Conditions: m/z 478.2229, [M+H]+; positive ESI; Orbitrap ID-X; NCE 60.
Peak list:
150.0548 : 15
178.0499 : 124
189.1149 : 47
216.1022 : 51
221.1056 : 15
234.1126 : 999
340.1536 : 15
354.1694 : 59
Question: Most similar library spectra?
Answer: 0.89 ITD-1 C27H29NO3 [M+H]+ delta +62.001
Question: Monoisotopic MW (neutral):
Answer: 477.2151
Question: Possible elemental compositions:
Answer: C28H31NO6 (+1.0 ppm), C20H32F5NO6 (+1.4 ppm), C13H30ClF6N9O (-2.1 ppm); 96 CHNOPSFCl formulas within 5 ppm
Question: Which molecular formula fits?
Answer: C28H31NO6
Question: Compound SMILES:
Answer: COc1ccc(C2C(C(=O)OCCOc3ccccc3)=C(C)NC3=C2C(=O)CC(C)(C)C3)cc1O
